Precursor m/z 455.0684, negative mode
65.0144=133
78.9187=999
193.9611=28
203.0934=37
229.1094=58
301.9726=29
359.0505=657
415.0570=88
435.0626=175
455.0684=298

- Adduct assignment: [M-H]-
- What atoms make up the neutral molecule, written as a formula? C19H20BrF3N4O
- What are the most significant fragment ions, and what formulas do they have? 435.0626 C19H18BrF2N4O-; 415.0570 C19H17BrFN4O-; 359.0505 C16H16BrN4O-; 78.9187 Br-; 65.0144 C3HN2-
- Note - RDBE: 10
- Proposed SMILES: Brc1ccc(C2CC(C(F)(F)F)n3nc(C(=O)N4CCCCC4)cc3N2)cc1
- MS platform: Orbitrap ID-X, MSn scans merged into one pseudo-MS2
- Which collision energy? stepped or merged NCE 20/30/40/60
